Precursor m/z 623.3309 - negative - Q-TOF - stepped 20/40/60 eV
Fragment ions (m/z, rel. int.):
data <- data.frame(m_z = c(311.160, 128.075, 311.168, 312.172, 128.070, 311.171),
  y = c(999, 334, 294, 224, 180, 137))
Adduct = [2M-H]-
Formula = C15H24N2O5
Fragments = 311.160 C15H23N2O5-; 128.070 C6H10NO2-
Smiles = CN(CC(=O)N1CCCC(C(=O)O)C1)C(=O)CC1CCCO1
